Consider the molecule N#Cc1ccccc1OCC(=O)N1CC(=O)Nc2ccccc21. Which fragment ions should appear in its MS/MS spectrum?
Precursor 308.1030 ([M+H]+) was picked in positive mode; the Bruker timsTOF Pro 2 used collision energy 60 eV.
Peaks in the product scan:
**+++ (above 30% of base peak)** 147.055 133.076 132.068 129.045 119.061 104.050 102.034 77.039
**++ (5-30%)** 161.071 133.052 131.061 130.044 118.054 117.057 92.049 75.023
CCS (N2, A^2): 164.7
